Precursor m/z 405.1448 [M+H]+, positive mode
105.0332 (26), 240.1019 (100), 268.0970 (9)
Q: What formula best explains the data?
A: C23H20N2O5
Q: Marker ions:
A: 105.0332 = benzoyl
Q: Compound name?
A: bentiromide
Q: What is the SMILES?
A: N(C(=O)c1ccccc1)C(Cc1ccc(O)cc1)C(=O)Nc1ccc(C(=O)O)cc1
Q: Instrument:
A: Orbitrap ID-X
Q: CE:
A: NCE 20
